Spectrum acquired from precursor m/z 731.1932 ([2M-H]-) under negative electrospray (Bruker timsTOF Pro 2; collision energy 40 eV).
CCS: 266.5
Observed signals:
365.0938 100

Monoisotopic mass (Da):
366.0998
Can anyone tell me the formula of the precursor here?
C30H35N8O10S2-
Anyone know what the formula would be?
C15H18N4O5S
Ring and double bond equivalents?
9
What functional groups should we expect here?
amide; sulfonamide; pyridine; piperazine
Translate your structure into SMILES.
C1CN(S(=O)(=O)c2c(C)noc2C)CCN1C(=O)c1ccc(O)nc1
Which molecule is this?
5-{4-[(3,5-dimethyl-1,2-oxazol-4-yl)sulfonyl]piperazine-1-carbonyl}pyridin-2-ol
